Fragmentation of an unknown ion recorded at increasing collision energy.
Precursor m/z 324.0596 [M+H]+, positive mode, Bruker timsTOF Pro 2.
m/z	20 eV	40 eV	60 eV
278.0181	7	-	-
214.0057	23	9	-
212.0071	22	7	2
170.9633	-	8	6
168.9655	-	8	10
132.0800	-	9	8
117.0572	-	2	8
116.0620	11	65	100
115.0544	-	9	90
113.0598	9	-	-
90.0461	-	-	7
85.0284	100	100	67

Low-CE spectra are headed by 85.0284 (C4H5O2+); high-CE spectra are headed by 116.0620 (C9H8+).
formula: C15H18BrNO2
smiles: CCOC1CC1C(=O)NC1CC1c1ccccc1Br
name: N-[2-(2-bromophenyl)cyclopropyl]-2-ethoxycyclopropane-1-carboxamide
